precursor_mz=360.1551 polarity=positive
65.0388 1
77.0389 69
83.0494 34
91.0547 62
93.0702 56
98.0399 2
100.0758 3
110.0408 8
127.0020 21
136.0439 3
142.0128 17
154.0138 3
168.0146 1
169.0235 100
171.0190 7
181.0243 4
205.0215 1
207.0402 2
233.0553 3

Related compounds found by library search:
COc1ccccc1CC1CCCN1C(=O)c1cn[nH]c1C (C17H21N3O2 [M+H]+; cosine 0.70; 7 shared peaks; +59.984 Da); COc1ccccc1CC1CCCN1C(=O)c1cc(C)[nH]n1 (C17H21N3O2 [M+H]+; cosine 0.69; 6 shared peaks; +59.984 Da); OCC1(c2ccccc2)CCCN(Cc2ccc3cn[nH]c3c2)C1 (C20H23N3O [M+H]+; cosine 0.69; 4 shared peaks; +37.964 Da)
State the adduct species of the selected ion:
[M+H]+
Formula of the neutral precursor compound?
C19H22FN3OS
How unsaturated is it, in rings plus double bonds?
10
Proposed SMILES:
CC1(C(=O)NCC23CCC(CC2)N3c2nc3cccc(F)c3s2)CC1
Instrument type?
Bruker timsTOF Pro 2
Which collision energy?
60 eV
Collision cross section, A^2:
182.5
